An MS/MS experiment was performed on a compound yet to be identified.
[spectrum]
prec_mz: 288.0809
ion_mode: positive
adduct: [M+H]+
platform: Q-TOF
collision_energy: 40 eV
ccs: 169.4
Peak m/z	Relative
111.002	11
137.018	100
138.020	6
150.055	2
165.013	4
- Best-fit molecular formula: C14H13N3O2S
- Translate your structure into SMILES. c12nc(CC(=O)Nc3cccc(OC)c3)cn1ccs2
